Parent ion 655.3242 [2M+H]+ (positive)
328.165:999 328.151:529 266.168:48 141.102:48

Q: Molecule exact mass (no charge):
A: 327.1583
Q: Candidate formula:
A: C18H21N3O3
Q: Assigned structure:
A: Cc1nc2ccc(C(=O)NC3CCC(C(=O)O)CC3)cc2nc1C
Q: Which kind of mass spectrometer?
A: Bruker timsTOF Pro 2
Q: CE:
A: 40 eV
Q: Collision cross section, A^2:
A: 247.5
